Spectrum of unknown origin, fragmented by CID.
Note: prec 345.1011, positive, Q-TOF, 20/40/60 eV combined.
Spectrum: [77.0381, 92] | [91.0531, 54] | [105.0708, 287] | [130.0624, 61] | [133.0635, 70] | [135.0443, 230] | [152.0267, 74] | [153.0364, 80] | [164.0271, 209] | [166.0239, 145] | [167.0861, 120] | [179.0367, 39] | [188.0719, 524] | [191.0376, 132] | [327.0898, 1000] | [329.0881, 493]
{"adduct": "[M+H]+", "formula": "C18H17ClN2O3", "smiles": "c1cc(Cl)c(NCc2ncc(-c3ccccc3OC)o2)cc1CO", "name": "[4-chloro-3-({[5-(2-methoxyphenyl)-1,3-oxazol-2-yl]methyl}amino)phenyl]methanol"}
